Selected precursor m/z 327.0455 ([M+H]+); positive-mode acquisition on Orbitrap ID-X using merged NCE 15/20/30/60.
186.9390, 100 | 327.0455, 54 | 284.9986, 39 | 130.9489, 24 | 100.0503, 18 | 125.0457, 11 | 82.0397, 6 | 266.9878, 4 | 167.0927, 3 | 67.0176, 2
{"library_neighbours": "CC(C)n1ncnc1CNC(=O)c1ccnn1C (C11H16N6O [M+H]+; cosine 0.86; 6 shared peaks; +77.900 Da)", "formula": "C12H15BrN4O2", "fragments": "284.9986 C9H10BrN4O2+, 186.9390 C6H4BrO2+, 130.9489 C4H4Br+, 125.0457 C4H5N4O+, 82.0397 C3H4N3+", "rdbe": "7", "smiles": "Cc1cc(Br)oc1C(=O)NCc1nncn1C(C)C"}
